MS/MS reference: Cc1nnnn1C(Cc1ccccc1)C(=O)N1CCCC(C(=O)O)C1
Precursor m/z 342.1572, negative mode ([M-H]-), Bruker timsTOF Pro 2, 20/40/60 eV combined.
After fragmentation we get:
Mz 83.0358 Int 75; Mz 116.0506 Int 4; Mz 128.0720 Int 26; Mz 214.1237 Int 2; Mz 229.1346 Int 3; Mz 258.1132 Int 16; Mz 273.1246 Int 6; Mz 342.1568 Int 100
CCS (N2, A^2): 179.1
